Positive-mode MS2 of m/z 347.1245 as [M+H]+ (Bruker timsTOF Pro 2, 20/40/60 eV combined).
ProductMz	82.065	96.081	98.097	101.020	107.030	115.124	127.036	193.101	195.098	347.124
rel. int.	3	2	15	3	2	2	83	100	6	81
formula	C15H20F2N2O3S
smiles	CS(=O)(=O)NCC1CCCN(C(=O)Cc2cc(F)ccc2F)C1
